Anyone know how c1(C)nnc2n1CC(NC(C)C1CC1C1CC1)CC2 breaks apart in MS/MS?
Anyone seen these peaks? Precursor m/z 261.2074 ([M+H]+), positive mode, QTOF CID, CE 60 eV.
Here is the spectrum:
136.0878|367 [C7H10N3+]  124.0757|72 [C5H8N4+]  121.0637|65 [C6H7N3+]  110.0722|999 [C5H8N3+]  105.0700|93 [C8H9+]  98.0742|335  97.0628|91 [C4H7N3+]  93.0695|75 [C7H9+]  93.0423|70  91.0549|336 [C7H7+]  81.0710|370 [C6H9+]  80.0638|64 [C6H8+]  80.0484|91 [C5H6N+]  79.0552|460 [C6H7+]  79.0299|71 [C4H3N2+]  78.0344|135  77.0393|562 [C6H5+]  69.0451|188  67.0552|569 [C5H7+]  65.0396|349 [C5H5+]
CCS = 167.1
